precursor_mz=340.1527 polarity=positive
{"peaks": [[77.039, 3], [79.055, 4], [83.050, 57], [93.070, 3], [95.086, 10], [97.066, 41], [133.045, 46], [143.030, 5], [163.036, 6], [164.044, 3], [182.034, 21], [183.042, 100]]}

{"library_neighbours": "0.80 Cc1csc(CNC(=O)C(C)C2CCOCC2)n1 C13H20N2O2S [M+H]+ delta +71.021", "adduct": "[M+H]+", "formula": "C18H20F3NO2", "precursor_ion": "C18H21F3NO2+", "fragments": "183.042 C10H6F3+; 133.045 C9H6F+; 83.050 C5H7O+", "smiles": "CC(C(=O)NCC#Cc1ccc(C(F)(F)F)cc1)C1CCOCC1", "instrument": "Bruker timsTOF Pro 2", "collision_energy": "60 eV", "ccs": "188.3"}
